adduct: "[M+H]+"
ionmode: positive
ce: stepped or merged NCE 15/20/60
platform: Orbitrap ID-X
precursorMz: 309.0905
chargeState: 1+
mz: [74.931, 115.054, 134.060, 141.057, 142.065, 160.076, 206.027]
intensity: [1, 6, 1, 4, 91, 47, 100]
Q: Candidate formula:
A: C14H16N2O4S
Q: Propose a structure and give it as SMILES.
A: CC(C(=O)O)N(C)S(=O)(=O)Cc1cccc2cccnc12
